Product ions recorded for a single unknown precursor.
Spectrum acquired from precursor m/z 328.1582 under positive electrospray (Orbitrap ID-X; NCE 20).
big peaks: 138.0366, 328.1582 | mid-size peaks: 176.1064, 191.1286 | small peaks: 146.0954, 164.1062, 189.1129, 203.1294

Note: [M+H]+ assumed; M = 328.1582 - 1.0073 = 327.1509 Da.
Mass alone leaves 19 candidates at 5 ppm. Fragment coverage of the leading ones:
C14H19F2N5O2 +0.7 ppm, 50%
C16H25NO4S +1.5 ppm, 66%
C17H21N5S -2.6 ppm, 91%
C9H20ClF2N9 +3.4 ppm, 47%
C17H18FN5O +4.2 ppm, 50%
Fragment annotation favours C17H21N5S, with a -2.6 ppm error and RDBE of 10.
Observed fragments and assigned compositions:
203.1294 C11H15N4+, loss of C6H7NS
191.1286 C10H15N4+, loss of C7H7NS
189.1129 C10H13N4+, loss of C7H9NS
138.0366 C7H8NS+, loss of C10H14N4
Substructure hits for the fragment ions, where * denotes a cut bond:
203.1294 *CN1CC2CN(c3ncccn3)CC2C1
191.1286 *N1CC2CN(c3ncccn3)CC2C1
189.1129 *N1CC2CN(c3ncccn3)CC2C1
138.0366 *Cc1nc2c(s1)CCC2
Confirmed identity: 2-[5-({4H,5H,6H-cyclopenta[d][1,3]thiazol-2-yl}methyl)-octahydropyrrolo[3,4-c]pyrrol-2-yl]pyrimidine, C17H21N5S, c1cnc(N2CC3CN(Cc4nc5c(s4)CCC5)CC3C2)nc1
